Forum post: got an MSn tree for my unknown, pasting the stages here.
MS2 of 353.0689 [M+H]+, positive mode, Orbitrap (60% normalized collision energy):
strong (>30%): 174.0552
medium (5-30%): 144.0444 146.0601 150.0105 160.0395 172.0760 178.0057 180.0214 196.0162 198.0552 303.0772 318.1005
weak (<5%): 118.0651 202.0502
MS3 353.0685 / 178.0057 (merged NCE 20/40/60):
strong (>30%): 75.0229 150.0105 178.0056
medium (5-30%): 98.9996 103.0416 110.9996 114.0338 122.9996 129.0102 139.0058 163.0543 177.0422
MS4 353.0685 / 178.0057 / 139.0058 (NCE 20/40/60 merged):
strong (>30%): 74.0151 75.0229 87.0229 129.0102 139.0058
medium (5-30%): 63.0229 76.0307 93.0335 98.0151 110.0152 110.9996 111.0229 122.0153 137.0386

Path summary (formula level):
C19H14ClN2O3+, minus C10H9NO2 gives C9H5ClNO+, minus ClH4 gives C9HNO+
- Which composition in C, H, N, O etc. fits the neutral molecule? C19H13ClN2O3
- Which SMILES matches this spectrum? Cn1c2c(c3cc(O)ccc31)C(=O)C(Nc1ccc(Cl)cc1)=CC2=O
- What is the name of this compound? Antifungal agent 1
